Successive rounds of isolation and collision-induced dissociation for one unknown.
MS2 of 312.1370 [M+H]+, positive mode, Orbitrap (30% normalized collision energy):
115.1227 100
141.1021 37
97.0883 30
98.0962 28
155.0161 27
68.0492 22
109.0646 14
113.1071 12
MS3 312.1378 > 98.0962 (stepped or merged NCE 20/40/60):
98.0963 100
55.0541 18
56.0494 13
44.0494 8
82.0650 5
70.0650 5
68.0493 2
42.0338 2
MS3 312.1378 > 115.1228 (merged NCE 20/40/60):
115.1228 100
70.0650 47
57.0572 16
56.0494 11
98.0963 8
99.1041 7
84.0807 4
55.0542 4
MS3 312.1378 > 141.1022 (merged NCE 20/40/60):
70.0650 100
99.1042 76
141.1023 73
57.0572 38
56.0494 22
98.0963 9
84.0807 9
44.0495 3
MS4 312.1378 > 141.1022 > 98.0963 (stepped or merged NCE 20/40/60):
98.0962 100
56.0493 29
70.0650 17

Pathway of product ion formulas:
C14H22N3O3S+ -(C8H10N2O3S)-> C6H12N+
C14H22N3O3S+ -(C8H7NO3S)-> C6H15N2+
C14H22N3O3S+ -(C7H9NO2S)-> C7H13N2O+ -(CHNO)-> C6H12N+
Empirical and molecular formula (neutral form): C14H21N3O3S. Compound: tolazamide. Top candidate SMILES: N(C(=O)NN1CCCCCC1)S(=O)(=O)c1ccc(C)cc1.
